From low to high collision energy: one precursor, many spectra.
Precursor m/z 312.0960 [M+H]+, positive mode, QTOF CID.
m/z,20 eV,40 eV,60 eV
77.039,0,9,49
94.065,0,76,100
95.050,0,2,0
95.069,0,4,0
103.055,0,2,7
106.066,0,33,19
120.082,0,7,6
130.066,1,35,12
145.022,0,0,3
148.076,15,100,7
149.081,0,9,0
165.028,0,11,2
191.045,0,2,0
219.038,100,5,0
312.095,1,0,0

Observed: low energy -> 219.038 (C8H6F3N2O2+) base peak; high energy -> 94.065 (C6H8N+) base peak.
Main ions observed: 219.038 C8H6F3N2O2+, 165.028 C5H4F3N2O+, 130.066 C9H8N+, 106.066 C7H8N+, 94.065 C6H8N+, 77.039 C6H5+
Formula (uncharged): C14H12F3N3O2
Structure, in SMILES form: C(=O)(CCn1nc(C(F)(F)F)ccc1=O)Nc1ccccc1
